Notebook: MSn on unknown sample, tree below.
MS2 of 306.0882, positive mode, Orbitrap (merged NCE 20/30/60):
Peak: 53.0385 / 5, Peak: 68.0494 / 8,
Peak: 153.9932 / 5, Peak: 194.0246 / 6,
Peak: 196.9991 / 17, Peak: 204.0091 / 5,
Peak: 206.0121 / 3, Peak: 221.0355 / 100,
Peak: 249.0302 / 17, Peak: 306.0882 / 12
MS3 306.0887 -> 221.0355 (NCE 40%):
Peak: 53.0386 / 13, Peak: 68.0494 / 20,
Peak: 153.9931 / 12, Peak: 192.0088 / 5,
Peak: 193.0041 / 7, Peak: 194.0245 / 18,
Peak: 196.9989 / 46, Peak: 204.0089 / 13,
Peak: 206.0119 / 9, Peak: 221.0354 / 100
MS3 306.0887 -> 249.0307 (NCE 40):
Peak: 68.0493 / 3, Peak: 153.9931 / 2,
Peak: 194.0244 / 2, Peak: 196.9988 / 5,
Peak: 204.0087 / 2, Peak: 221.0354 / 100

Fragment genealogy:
C12H15F3N3OS+ -(C4H7NO)-> C8H8F3N2S+
C12H15F3N3OS+ -(C3H7N)-> C9H8F3N2OS+
Adduct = [M+H]+
Formula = C12H14F3N3OS
Smiles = O=C(NC1CC1)C1CCCN1c1ncc(C(F)(F)F)s1
